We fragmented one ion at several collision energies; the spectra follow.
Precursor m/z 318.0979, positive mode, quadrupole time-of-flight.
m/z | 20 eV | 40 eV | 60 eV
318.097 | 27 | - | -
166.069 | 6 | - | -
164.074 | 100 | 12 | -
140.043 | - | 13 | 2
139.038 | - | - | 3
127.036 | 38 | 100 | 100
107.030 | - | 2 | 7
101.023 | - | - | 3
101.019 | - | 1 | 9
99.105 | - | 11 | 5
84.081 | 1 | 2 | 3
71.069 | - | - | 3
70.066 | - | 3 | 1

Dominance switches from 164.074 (C6H14NO2S+) to 127.036 (C7H5F2+) across the collision energy range.
- Name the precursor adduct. [M+H]+
- Elemental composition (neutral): C14H17F2NO3S
- Structure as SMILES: CC1(C)CN(C(=O)Cc2cc(F)ccc2F)CCS1(=O)=O
